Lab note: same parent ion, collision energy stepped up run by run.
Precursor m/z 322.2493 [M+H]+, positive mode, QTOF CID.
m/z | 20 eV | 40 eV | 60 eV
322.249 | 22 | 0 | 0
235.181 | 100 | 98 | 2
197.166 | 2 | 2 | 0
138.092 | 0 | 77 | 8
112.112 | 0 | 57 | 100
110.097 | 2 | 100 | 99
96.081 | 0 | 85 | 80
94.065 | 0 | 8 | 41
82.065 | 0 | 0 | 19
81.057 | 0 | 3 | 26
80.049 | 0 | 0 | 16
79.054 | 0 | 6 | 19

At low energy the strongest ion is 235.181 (C14H23N2O+), but at high energy 112.112 (C7H14N+) outgrows it.
{"formula": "C18H31N3O2", "smiles": "CC(C)(C)c1cnc(CN2CCC(CN3CCOCC3)CC2)o1"}
